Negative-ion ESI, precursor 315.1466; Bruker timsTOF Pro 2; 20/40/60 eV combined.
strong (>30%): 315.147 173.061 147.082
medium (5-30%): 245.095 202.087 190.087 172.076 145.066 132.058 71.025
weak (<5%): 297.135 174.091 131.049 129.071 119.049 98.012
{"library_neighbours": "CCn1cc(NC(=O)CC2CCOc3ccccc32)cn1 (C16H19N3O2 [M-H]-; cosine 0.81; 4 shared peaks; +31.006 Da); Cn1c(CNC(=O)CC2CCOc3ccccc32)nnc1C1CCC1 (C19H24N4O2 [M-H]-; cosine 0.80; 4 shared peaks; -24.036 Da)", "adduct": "[M-H]-", "formula": "C16H20N4O3", "smiles": "CN(C)c1noc(CNC(=O)CC2CCOc3ccccc32)n1"}
